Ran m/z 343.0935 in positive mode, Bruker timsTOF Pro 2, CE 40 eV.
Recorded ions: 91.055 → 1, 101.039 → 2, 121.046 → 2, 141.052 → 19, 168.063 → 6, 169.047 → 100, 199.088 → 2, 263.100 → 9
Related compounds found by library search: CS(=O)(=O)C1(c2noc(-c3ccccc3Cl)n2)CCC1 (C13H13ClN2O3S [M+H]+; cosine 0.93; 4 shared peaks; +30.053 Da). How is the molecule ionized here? [M+H]+. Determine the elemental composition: C15H16F2N2O3S. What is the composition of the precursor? C15H17F2N2O3S+. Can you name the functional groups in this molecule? sulfone, benzene ring. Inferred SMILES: CC(F)(F)c1ccc(-c2nc(C3(S(C)(=O)=O)CCC3)no2)cc1. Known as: 5-[4-(1,1-difluoroethyl)phenyl]-3-(1-methanesulfonylcyclobutyl)-1,2,4-oxadiazole.
